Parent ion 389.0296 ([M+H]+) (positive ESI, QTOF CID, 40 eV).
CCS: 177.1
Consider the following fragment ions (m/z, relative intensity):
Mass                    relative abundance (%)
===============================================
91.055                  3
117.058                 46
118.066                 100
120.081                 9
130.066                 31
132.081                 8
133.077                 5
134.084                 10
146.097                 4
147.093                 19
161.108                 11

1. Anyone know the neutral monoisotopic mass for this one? 388.0215
2. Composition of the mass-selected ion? C16H16Cl2FN2O2S+
3. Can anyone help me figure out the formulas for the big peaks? 146.097 C10H12N+, 134.084 C8H10N2+, 132.081 C9H10N+, 120.081 C8H10N+
4. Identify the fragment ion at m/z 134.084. C8H10N2+
5. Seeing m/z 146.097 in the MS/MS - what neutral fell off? C6H4Cl2FNO2S
6. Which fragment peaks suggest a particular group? 91.055 = benzyl/tropylium
7. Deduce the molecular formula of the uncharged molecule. C16H15Cl2FN2O2S
8. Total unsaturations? 9
9. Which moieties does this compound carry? tertiary amine; aniline nitrogen; sulfonamide; benzene ring; aryl fluoride; aryl chloride
10. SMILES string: CN1CCN(S(=O)(=O)c2ccc(Cl)c(F)c2Cl)c2ccccc2C1
